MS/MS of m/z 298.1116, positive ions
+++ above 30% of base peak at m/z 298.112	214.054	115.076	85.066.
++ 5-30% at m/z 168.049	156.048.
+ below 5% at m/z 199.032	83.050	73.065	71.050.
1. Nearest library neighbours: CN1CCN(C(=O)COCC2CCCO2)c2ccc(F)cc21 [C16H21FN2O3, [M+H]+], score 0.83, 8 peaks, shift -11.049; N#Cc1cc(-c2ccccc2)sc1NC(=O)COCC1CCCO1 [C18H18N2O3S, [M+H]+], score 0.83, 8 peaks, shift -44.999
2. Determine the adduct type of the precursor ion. [M+H]+
3. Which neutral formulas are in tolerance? C11H20FNO5S (-1.0 ppm), C14H19NO4S (+2.8 ppm), C11H18ClF2N3O2 (-4.2 ppm), C18H11N5 (+9.7 ppm); 29 CHNOPSFCl formulas within 10 ppm
4. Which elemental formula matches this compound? C14H19NO4S
5. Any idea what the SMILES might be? CS(=O)c1cccc(NC(=O)COCC2CCCO2)c1
6. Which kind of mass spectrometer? Bruker timsTOF Pro 2
7. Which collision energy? 20 eV
8. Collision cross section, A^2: 171.0
